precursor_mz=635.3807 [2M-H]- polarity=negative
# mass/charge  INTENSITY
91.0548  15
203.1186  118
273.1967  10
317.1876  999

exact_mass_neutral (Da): 318.1943. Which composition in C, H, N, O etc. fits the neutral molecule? C18H26N2O3. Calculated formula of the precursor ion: C36H51N4O6-. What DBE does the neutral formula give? 7. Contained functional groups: carboxylic acid, amide, tertiary amine, benzene ring, piperazine. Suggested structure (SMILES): CCC(C)(C)N1CCN(C(=O)Cc2cccc(C(=O)O)c2)CC1. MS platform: Bruker timsTOF Pro 2. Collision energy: stepped 20/40/60 eV. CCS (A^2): 249.9.
